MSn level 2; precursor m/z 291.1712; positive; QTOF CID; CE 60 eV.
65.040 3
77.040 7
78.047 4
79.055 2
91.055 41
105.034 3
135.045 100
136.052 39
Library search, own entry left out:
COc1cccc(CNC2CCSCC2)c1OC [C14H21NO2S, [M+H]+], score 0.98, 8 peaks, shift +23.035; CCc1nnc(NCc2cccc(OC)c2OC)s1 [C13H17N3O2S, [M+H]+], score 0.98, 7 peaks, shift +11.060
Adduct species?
[M+H]+
Write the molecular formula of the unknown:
C16H22N2O3
Hallmark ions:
91.055 = benzyl/tropylium; 77.040 = phenyl
Groups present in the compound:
methoxy, benzene ring
Output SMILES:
COc1cccc(CNc2cc(C(C)(C)C)on2)c1OC
Structure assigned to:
5-tert-butyl-N-[(2,3-dimethoxyphenyl)methyl]-1,2-oxazol-3-amine
